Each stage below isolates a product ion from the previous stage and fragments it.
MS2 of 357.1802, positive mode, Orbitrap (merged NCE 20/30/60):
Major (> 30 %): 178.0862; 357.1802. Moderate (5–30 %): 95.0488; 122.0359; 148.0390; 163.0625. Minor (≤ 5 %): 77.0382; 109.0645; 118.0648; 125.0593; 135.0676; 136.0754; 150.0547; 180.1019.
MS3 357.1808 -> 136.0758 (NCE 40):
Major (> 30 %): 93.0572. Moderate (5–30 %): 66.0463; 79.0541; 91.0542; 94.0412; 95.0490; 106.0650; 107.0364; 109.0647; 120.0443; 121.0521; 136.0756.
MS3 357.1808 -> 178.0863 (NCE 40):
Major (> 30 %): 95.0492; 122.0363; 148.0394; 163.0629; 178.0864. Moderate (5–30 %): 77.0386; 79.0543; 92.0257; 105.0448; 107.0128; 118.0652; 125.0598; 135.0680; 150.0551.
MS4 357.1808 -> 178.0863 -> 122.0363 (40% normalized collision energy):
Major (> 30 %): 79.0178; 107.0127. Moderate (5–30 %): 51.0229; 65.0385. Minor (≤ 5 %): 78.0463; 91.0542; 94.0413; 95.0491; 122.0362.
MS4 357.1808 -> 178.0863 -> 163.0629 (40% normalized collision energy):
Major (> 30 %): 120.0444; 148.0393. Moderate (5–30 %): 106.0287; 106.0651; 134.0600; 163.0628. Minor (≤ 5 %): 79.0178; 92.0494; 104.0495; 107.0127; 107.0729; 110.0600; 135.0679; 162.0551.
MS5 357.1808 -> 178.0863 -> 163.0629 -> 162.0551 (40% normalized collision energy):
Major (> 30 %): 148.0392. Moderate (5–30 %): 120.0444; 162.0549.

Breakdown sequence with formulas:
C20H25N2O4+ -(C12H15NO3)-> C8H10NO+
C20H25N2O4+ -(C10H13NO2)-> C10H12NO2+ -(C3H6N)-> C7H6O2+
C20H25N2O4+ -(C10H13NO2)-> C10H12NO2+ -(CH3)-> C9H9NO2+ -(H)-> C9H8NO2+
{"adduct": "[M+H]+", "formula": "C20H24N2O4", "smiles": "COc1ccc(C(C)=NN=C(C)c2ccc(OC)cc2OC)c(OC)c1"}
